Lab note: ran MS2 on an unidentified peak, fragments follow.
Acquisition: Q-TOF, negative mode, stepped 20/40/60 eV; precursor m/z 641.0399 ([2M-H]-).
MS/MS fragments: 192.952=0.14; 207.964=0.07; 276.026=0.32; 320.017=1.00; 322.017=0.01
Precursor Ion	C24H25Cl2F2N2O8S2-
Formula	C12H13ClFNO4S
Name	1-(3-chloro-4-fluorobenzenesulfonyl)piperidine-4-carboxylic acid
Smiles	O=C(O)C1CCN(S(=O)(=O)c2ccc(F)c(Cl)c2)CC1
